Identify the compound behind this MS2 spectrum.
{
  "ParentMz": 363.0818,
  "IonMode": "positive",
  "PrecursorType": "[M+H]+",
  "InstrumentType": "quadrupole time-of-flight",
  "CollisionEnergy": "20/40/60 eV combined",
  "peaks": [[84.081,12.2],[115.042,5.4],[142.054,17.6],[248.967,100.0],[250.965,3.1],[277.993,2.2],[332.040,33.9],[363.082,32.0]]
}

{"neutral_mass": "362.0742", "precursor_ion": "C16H20BrN4O+", "fragments": "332.040 C15H15BrN3O+, 248.967 C10H6BrN2O+, 142.054 C9H6N2+, 84.081 C5H10N+", "neutral_losses": "CH5N (methylamine) to 332.040", "diagnostic_ions": "84.081 = tetrahydropyridinium (piperidine type)", "formula": "C16H19BrN4O", "rdbe": "9", "groups": "amide; secondary amine; benzene ring; piperidine; pyrazole; aryl bromide", "smiles": "CNC1CCCN(C(=O)c2ccn(-c3cccc(Br)c3)n2)C1", "name": "1-[1-(3-bromophenyl)-1H-pyrazole-3-carbonyl]-N-methylpiperidin-3-amine"}
